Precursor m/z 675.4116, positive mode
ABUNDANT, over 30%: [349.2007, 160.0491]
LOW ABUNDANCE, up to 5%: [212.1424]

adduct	[2M+Na]+
neutral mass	326.2107
formula	C19H26N4O
smiles	Cc1cc(NC(=O)N2CCC(C)(C)C(c3ccccc3)C2)nn1C
name	N-(1,5-dimethyl-1H-pyrazol-3-yl)-4,4-dimethyl-3-phenylpiperidine-1-carboxamide
instrument	Bruker timsTOF Pro 2
collision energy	60 eV
ccs	276.0
